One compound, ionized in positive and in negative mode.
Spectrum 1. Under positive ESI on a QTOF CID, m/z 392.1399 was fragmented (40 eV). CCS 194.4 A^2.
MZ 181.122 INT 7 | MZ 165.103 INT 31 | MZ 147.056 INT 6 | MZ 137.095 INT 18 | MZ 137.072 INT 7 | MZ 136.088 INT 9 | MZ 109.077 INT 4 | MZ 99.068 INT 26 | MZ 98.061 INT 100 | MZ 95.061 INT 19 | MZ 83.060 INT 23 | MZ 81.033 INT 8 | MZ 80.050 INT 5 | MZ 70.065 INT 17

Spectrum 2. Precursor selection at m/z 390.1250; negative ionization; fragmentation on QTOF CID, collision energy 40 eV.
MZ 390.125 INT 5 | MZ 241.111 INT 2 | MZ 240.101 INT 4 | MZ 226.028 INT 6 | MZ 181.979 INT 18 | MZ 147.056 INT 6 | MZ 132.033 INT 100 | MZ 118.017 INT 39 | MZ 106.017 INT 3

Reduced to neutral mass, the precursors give 391.1326 from 392.1399 as [M+H]+, 391.1323 from 390.1250 as [M-H]-.
formula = C17H21N5O4S
fragments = from the [M+H]+ precursor, 165.103 C9H13N2O+; 98.061 C5H8NO+; 95.061 C5H7N2+; 83.060 C4H7N2+; 70.065 C4H8N+
smiles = CCc1noc2ncc(S(=O)(=O)NC3CCCOC3c3cnn(C)c3)cc12
